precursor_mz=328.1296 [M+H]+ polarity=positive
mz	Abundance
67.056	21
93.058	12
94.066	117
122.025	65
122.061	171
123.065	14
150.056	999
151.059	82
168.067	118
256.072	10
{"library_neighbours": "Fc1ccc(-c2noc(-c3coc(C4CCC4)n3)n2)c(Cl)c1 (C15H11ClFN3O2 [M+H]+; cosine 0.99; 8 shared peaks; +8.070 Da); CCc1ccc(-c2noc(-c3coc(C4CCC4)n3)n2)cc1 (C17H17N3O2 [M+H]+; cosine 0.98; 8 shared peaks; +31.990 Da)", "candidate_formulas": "C17H17N3O4 (+1.3 ppm), C13H24F2NO2PS (-3.1 ppm), C20H16F3N (-3.5 ppm), C10H22N3O7P (+8.5 ppm); 49 CHNOPSFCl formulas within 10 ppm", "formula": "C17H17N3O4", "fragments": "122.061 C7H8NO+; 94.066 C6H8N+", "groups": "methoxy; benzene ring", "smiles": "COc1ccc(-c2noc(-c3coc(C4CCC4)n3)n2)cc1OC", "instrument": "Bruker timsTOF Pro 2", "collision_energy": "40 eV", "ccs": "182.8"}
